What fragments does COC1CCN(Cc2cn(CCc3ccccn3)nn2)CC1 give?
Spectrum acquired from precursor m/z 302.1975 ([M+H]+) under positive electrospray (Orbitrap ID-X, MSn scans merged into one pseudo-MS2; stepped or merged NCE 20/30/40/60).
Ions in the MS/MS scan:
[
mz[44.049]=134
mz[51.023]=160
mz[68.049]=55
mz[78.034]=241
mz[80.049]=59
mz[94.065]=204
mz[96.044]=261
mz[106.065]=999
mz[118.065]=192
mz[120.081]=82
mz[128.107]=204
mz[142.123]=75
mz[149.107]=315
mz[152.107]=54
mz[181.134]=386
mz[274.192]=160
mz[302.198]=343
]
